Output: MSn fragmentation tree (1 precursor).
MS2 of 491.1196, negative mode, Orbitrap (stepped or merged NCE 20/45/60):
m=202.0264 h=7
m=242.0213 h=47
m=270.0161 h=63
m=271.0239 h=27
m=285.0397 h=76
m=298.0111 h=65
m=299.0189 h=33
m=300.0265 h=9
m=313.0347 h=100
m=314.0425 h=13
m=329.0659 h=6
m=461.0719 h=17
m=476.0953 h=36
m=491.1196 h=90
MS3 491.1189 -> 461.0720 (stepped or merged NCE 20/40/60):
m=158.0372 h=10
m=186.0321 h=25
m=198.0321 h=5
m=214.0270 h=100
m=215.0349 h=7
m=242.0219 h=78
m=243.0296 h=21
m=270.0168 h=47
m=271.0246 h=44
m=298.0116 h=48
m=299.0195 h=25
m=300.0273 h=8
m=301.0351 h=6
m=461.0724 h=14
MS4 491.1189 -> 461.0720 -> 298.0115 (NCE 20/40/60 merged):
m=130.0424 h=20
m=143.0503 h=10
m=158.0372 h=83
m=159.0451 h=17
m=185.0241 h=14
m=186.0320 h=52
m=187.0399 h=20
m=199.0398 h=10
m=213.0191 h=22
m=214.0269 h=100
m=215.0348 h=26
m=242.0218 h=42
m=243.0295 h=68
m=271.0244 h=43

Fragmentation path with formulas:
C23H23O12- -(C2H6)-> C21H17O12-
adduct	[M-H]-
formula	C23H24O12
class	Benzenoids > Anthracenes
smiles	COc1c(OC2OC(CO)C(O)C(O)C2O)cc2c(c1O)C(=O)c1c(cc(C)c(O)c1OC)C2=O
name	3-(beta-D-Glucopyranosyloxy)-1,7-dihydroxy-2,8-dimethoxy-6-methyl-9,10-anthracenedione
reported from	Senna obtusifolia, Senna tora
